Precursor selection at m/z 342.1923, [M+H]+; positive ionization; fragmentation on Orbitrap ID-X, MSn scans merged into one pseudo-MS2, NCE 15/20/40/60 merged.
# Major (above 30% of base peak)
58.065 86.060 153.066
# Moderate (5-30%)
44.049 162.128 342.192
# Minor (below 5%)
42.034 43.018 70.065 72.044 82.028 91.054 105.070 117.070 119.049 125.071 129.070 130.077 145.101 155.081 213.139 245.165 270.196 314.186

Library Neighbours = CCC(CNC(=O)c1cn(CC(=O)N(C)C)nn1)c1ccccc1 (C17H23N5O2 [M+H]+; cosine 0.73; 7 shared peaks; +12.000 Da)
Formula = C18H23N5O2
Fragments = 162.128 C11H16N+; 145.101 C11H13+; 105.070 C8H9+; 86.060 C4H8NO+; 82.028 C4H4NO+; 58.065 C3H8N+; 44.049 C2H6N+; 43.018 C2H3O+
Smiles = Cc1ccccc1C1CCN(C(=O)c2cn(CC(=O)N(C)C)nn2)C1
